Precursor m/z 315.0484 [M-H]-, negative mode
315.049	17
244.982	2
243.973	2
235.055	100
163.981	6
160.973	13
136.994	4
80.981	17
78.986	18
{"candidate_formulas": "C12H16N2O4S2 (+1.7 ppm), C16H8N6S (+8.1 ppm), C10H15F3N2O2S2 (+9.4 ppm); 83 CHNOPSFCl formulas within 10 ppm", "formula": "C12H16N2O4S2", "fragments": "235.055 C11H11N2O2S-, 80.981 C4HS-, 78.986 CH3O2S-", "rdbe": "6", "smiles": "CS(=O)(=O)c1cc(C(=O)NCC(=O)N2CCCC2)cs1", "instrument": "Bruker timsTOF Pro 2", "collision_energy": "20 eV", "ccs": "177.3"}
